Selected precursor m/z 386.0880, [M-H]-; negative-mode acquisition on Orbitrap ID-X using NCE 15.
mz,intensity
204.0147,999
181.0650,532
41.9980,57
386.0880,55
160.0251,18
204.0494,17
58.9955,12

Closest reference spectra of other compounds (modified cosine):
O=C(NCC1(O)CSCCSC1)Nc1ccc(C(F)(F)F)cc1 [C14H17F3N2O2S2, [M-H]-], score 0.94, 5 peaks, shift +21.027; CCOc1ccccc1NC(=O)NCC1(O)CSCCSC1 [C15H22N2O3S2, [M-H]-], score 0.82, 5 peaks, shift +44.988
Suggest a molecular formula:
C20H21NO3S2
Assign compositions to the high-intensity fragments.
204.0147 C7H10NO2S2-; 181.0650 C13H9O-; 41.9980 CNO-
Which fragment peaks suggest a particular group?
41.9980 = cyanate
Top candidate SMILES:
O=C(NCC1(O)CSCCSC1)C1c2ccccc2Oc2ccccc21
Name:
N-[(6-hydroxy-1,4-dithiepan-6-yl)methyl]-9H-xanthene-9-carboxamide
